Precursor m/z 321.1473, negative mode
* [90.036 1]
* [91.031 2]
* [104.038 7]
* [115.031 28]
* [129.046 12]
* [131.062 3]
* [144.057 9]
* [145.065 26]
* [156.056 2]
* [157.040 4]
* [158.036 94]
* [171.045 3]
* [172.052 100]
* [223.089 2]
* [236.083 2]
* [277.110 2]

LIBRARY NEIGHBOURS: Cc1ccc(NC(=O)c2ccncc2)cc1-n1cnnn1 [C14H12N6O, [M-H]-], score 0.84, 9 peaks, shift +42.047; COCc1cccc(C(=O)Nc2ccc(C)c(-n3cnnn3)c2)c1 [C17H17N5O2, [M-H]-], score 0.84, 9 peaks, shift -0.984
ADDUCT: [M-H]-
FORMULA: C17H18N6O
SMILES: Cc1nnnn1-c1cccc(NC(=O)c2cccc(C(C)C)n2)c1
INSTRUMENT: Bruker timsTOF Pro 2
COLLISION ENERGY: 60 eV
CCS: 185.7
